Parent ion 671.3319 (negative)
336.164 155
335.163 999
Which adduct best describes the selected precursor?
[2M-H]-
Molecular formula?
C18H20N6O
What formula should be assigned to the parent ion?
C36H39N12O2-
Instrument:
Bruker timsTOF Pro 2
Collision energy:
20 eV
Collision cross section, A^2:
249.9
